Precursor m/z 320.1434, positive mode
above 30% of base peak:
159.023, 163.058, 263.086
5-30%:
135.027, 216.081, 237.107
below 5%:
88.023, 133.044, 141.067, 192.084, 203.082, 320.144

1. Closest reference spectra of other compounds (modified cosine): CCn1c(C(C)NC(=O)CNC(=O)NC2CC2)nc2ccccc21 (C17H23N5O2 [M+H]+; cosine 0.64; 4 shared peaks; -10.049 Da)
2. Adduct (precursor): [M+H]+
3. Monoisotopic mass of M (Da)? 319.1354
4. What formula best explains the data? C16H21N3O2S
5. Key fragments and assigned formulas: 263.086 C13H15N2O2S+; 163.058 C10H11S+; 135.027 C8H7S+
6. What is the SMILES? C=CCNC(=O)NC(=O)CN1CCSCC1c1ccccc1
7. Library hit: 1-[2-(3-phenylthiomorpholin-4-yl)acetyl]-3-(prop-2-en-1-yl)urea
8. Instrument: Bruker timsTOF Pro 2
9. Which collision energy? 20 eV
10. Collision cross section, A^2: 175.7
